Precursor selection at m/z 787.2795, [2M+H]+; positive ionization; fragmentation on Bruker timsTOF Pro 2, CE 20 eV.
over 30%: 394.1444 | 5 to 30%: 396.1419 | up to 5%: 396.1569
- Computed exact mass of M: 393.1358
- State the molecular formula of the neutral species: C18H23N3O5S
